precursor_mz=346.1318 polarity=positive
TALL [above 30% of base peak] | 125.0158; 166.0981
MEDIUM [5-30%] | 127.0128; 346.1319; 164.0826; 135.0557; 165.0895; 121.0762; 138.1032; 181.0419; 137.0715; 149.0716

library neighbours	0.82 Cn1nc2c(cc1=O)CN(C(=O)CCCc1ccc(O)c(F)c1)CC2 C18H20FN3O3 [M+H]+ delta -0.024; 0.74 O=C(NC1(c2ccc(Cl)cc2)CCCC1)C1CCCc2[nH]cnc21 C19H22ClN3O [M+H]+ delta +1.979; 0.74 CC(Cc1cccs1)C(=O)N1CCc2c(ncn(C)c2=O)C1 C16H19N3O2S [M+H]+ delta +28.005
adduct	[M+H]+
candidate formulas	C18H20ClN3O2 (+0.3 ppm), C24H15N3 (-6.0 ppm), C11H25ClN3O5P (+7.2 ppm), C13H26ClFNO4P (-7.8 ppm), C21H16FN3O (-9.3 ppm); 63 CHNOPSFCl formulas within 10 ppm
formula	C18H20ClN3O2
fragments	166.0981 C8H12N3O+; 164.0826 C8H10N3O+; 125.0158 C7H6Cl+
groups	amide, benzene ring, aryl chloride
smiles	Cn1nc2c(cc1=O)CN(C(=O)CCCc1ccccc1Cl)CC2
instrument	Bruker timsTOF Pro 2
collision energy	40 eV
ccs	176.1
